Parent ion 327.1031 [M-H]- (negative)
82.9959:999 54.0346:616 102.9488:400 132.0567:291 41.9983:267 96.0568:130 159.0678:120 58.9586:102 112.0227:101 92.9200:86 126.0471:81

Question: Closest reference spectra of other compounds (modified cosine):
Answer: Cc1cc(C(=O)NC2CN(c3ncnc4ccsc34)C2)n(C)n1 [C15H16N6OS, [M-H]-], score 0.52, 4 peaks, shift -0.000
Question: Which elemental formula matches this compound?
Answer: C15H16N6OS
Question: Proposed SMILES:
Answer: Cn1nc(-c2cnccn2)cc1CNC(=O)NCc1cccs1
Question: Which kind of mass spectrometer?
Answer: Orbitrap ID-X
Question: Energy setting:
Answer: NCE 60%
